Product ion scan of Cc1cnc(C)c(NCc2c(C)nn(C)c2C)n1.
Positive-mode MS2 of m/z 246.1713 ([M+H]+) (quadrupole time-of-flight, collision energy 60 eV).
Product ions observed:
m/z | 80.0503 | 82.0659 | 94.0661 | 97.0767 | 107.0608 | 123.0921
I(rel) | 3.9 | 5.6 | 2.9 | 5.5 | 2.0 | 100.0
ann | C5H6N+ | - | C6H8N+ | C5H9N2+ | C6H7N2+ | C7H11N2+
CCS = 166.7
